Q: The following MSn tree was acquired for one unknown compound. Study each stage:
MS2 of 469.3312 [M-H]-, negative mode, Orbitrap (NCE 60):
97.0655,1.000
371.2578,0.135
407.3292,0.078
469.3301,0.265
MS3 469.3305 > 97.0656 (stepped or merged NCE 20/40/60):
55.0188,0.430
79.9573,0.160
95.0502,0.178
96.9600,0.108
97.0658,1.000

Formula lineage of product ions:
C30H45O4- -(C24H36O3)-> C6H9O-
- Give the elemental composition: C30H46O4
- Translate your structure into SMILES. CC(=CCCC(CO)C1CCC2(C)C3=C(CCC12C)C1(C)CCC(=O)C(C)(C)C1CC3)C(=O)O
